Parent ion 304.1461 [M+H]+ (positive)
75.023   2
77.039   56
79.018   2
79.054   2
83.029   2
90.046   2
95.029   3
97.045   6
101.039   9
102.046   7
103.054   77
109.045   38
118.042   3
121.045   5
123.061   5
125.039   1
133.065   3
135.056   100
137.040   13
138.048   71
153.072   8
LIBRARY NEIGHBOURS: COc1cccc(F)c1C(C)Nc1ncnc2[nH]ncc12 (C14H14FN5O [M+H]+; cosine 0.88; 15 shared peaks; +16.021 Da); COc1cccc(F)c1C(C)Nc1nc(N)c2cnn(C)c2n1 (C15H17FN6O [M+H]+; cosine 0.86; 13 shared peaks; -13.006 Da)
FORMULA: C16H18FN3O2
PRECURSOR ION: C16H19FN3O2+
SMILES: COc1ccc(F)cc1C(C)NC(=O)c1cc2n(n1)CCC2
INSTRUMENT: Bruker timsTOF Pro 2
COLLISION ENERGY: 60 eV
CCS: 172.2
